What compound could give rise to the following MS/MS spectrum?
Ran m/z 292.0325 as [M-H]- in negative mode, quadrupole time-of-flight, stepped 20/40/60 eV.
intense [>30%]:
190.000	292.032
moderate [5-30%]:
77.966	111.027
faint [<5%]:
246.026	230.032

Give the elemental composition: C10H15NO5S2. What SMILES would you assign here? Cc1cc(S(=O)(=O)NCC(C)(O)C(=O)O)sc1C.
